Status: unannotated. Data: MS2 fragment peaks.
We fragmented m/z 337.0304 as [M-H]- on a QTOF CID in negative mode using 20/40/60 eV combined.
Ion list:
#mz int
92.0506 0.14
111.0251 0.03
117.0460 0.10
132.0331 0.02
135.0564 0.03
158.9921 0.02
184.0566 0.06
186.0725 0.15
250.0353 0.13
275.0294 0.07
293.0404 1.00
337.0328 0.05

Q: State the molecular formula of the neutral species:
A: C14H11FN2O5S
Q: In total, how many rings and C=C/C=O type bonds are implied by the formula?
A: 10
Q: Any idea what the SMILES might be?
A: NC(=O)c1ccccc1NS(=O)(=O)c1ccc(C(=O)O)c(F)c1
Q: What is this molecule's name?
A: 4-[(2-carbamoylphenyl)sulfamoyl]-2-fluorobenzoic acid
